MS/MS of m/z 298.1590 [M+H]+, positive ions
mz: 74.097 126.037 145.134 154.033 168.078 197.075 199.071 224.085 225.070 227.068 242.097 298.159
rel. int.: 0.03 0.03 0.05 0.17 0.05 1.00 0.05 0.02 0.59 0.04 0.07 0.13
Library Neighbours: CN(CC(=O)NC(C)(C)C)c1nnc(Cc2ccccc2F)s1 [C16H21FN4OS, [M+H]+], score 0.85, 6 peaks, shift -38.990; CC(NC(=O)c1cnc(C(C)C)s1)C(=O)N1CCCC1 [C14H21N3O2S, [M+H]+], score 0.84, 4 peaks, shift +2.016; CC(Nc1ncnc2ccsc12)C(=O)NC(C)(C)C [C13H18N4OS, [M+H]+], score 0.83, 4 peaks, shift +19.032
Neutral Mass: 297.1511
Candidate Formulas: C14H20F5N (+0.4 ppm), C14H23N3O2S (+2.1 ppm), C19H20FNO (-3.9 ppm), C12H25FNO4P (+4.0 ppm), C11H27N3O2S2 (-9.2 ppm); 20 CHNOPSFCl formulas within 10 ppm
Formula: C14H23N3O2S
Fragments: 242.097 C10H16N3O2S+; 225.070 C10H13N2O2S+; 197.075 C9H13N2OS+; 154.033 C7H8NOS+; 145.134 C7H17N2O+
Neutral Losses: C4H8 (butene) to 242.097
Rdbe: 5
Smiles: CCc1nc(CC(=O)NC(C)C(=O)NC(C)(C)C)cs1
Instrument: Bruker timsTOF Pro 2
Collision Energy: 20 eV
Ccs: 169.3
